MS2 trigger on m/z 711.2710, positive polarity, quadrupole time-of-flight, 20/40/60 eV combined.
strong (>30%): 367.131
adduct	[2M+Na]+
formula	C15H24N2O5S
